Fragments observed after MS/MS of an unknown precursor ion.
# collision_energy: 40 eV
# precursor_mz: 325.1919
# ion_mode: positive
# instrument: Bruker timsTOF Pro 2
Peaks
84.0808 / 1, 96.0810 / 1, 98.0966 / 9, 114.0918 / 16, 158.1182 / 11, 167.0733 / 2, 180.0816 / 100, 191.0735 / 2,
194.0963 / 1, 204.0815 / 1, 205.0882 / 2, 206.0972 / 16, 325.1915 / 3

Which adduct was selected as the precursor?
[M+H]+
Identify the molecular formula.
C20H24N2O2
Proposed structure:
c12ccccc1n(CC(O)CN1CCC(O)CC1)c1ccccc21
